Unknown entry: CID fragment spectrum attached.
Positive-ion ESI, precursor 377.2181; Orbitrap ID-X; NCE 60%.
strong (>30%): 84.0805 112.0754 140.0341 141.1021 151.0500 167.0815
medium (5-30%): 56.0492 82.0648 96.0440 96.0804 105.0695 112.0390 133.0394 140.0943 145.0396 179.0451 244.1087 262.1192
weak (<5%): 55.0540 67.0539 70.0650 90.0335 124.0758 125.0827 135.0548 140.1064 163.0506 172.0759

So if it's [M+H]+, the molecule itself is 377.2181 - 1.0073 = 376.2108 Da.
Exam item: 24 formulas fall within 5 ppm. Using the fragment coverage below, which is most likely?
C19H28N4O4 -0.6 ppm, 99%
C13H29N8O3P +2.1 ppm, 96%
C12H28N10O2S -2.4 ppm, 85%
C12H25FN10O3 +3.5 ppm, 89%
C16H29FN4O5 -3.7 ppm, 82%
In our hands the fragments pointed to C19H28N4O4: -0.6 ppm, RDBE 8.
Interpreting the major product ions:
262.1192 C13H16N3O3+, loss of C6H13NO
167.0815 C8H11N2O2+, loss of C11H18N2O2
151.0500 C7H7N2O2+, loss of C12H22N2O2
141.1021 C7H13N2O+, loss of C12H16N2O3
112.0754 C6H10NO+, loss of C13H19N3O3
96.0804 C6H10N+, loss of C13H19N3O4
84.0805 C5H10N+, loss of C14H19N3O4
Cleaved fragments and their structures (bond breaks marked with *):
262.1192 *CC1CCCN1C(=O)CNC(=O)c1ncccc1O
167.0815 *CC1CCCN1C(=O)CNC(*)=O
151.0500 *CNC(=O)c1ncccc1O
141.1021 *CC1CCCN1C(=O)CN*
Our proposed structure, CC1CN(CC2CCCN2C(=O)CNC(=O)c2ncccc2O)CC(C)O1, matches the formula C19H28N4O4.
